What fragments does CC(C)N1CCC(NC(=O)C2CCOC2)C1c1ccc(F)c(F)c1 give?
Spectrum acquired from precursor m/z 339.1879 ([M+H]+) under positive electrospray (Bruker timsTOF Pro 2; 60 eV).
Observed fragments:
182.078, 0.77 C10H10F2N+
180.062, 0.24 C10H8F2N+
170.078, 0.30 C9H10F2N+
165.051, 1.00 C10H7F2+
164.044, 0.70 C10H6F2+
156.062, 0.12 C8H8F2N+
154.050, 0.19
153.051, 0.71 C9H7F2+
151.036, 0.15 C9H5F2+
145.045, 0.97 C10H6F+
141.051, 0.12 C8H7F2+
141.015, 0.13
140.031, 0.17 C7H4F2N+
139.036, 0.15 C8H5F2+
136.056, 0.12 C8H7FN+
133.045, 0.48
127.036, 0.65 C7H5F2+
115.055, 0.23
109.046, 0.08
72.081, 0.12 C4H10N+
Ion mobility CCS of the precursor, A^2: 179.7
